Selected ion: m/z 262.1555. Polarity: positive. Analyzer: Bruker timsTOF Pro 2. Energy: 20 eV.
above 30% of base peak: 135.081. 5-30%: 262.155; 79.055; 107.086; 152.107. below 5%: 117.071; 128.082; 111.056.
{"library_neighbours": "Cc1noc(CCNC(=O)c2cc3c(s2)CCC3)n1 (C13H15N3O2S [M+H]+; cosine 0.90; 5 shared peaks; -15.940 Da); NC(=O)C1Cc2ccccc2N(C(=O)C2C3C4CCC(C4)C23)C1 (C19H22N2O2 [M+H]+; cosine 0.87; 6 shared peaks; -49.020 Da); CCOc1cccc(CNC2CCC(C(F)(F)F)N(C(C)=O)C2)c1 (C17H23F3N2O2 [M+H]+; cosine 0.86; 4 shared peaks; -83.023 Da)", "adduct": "[M+H]+", "neutral_mass": "261.1477", "candidate_formulas": "C7H19N9S (-0.7 ppm), C14H19N3O2 (+1.9 ppm), C13H24ClNO2 (-5.1 ppm), C9H19F4N3O (+6.9 ppm), C7H16FN9O (+7.8 ppm); 8 CHNOPSFCl formulas within 10 ppm", "formula": "C14H19N3O2", "groups": "amide", "name": "N-[2-(3-methyl-1,2,4-oxadiazol-5-yl)ethyl]tricyclo[3.2.1.0,2,4]octane-3-carboxamide", "smiles": "Cc1noc(CCNC(=O)C2C3C4CCC(C4)C23)n1"}
